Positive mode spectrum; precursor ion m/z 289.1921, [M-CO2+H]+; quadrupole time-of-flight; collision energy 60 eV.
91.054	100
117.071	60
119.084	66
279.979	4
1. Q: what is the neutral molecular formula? C18H24N2O4
2. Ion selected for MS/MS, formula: C17H25N2O2+
3. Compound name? 1-(3-{2-[(2S,4S)-2-(hydroxymethyl)-4-methoxypyrrolidin-1-yl]-2-oxoethyl}phenyl)pyrrolidin-2-one
4. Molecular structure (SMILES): COC1CC(CO)N(C(=O)Cc2cccc(N3CCCC3=O)c2)C1
